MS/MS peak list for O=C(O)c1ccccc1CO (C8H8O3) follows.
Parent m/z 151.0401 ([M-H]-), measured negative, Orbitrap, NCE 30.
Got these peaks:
m/z (Th),INTENSITY [%]
105.034,7
107.050,100
109.029,6
121.029,7
151.040,21
